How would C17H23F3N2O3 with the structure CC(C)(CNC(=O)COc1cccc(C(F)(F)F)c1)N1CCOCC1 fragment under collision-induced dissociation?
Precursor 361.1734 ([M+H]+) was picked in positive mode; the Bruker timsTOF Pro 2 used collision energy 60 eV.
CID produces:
m/z=70.0654, I=4
m/z=72.0810, I=3
m/z=84.0809, I=4
m/z=88.0757, I=15
m/z=127.0358, I=33
m/z=145.0267, I=100
m/z=147.0421, I=14
m/z=173.0328, I=11
m/z=175.0374, I=24
Collision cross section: 178.5
